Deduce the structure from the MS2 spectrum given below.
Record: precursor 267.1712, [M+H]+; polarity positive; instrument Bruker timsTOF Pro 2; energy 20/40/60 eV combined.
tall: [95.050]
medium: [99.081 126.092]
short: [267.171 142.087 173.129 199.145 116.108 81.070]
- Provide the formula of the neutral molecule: C14H22N2O3
- What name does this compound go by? 3-[1-(furan-2-yl)ethyl]-3-methyl-1-[(oxan-4-yl)methyl]urea
- SMILES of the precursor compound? CC(c1ccco1)N(C)C(=O)NCC1CCOCC1
